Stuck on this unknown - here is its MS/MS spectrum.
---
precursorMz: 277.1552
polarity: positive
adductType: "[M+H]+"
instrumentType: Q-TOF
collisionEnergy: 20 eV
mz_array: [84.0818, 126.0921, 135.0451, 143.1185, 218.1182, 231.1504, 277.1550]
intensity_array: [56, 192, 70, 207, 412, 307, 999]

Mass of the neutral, [M+H]+ basis: 277.1552 - 1.0073 = 276.1479 Da
Against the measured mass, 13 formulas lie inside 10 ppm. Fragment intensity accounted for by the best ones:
C15H20N2O3 +1.9 ppm, 100%
C12H21FN2O4 -2.2 ppm, 94%
C9H21N6O2P +5.7 ppm, 94%
Selected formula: C15H20N2O3 (error +1.9 ppm, RDBE 7).
Fragment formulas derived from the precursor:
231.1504 C14H19N2O+, loss of formic acid (or H2O + CO) (CH2O2)
218.1182 C13H16NO2+, loss of C2H5NO
143.1185 C7H15N2O+, loss of C8H6O2
135.0451 C8H7O2+, loss of C7H14N2O
126.0921 C7H12NO+, loss of C8H9NO2
84.0818 C5H10N+, loss of C10H11NO3; tetrahydropyridinium (piperidine type)
Observed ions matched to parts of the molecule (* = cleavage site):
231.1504 *C(c1ccccc1)N1CCCC(NC(C)=O)C1
218.1182 *C1CCCN(C(C(=O)O)c2ccccc2)C1
143.1185 *N1CCCC(NC(C)=O)C1
135.0451 *C(C(=O)O)c1ccccc1
Structure: CC(=O)NC1CCCN(C(C(=O)O)c2ccccc2)C1 (C15H20N2O3).
